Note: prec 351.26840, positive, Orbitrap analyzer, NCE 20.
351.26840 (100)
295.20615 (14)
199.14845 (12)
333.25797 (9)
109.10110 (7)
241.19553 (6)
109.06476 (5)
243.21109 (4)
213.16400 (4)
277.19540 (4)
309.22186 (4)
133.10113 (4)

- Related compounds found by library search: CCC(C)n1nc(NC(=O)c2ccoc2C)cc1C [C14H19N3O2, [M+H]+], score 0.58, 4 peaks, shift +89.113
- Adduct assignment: [M+H-H2O]+
- Which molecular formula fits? C25H36O2
- Peak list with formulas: 333.25797 C25H33+; 295.20615 C21H27O+; 199.14845 C15H19+
- Biosynthetic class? Terpenoids / Sesterterpenoids / Ophiobolane sesterterpenoids
- Write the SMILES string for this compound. CC(C)=CC=CC(C)C1CCC2(C)CC3C(C)=CC(=O)C3C(CO)=CCC12
- What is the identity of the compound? (6a)-21,21-O-dihydroophiobolin G
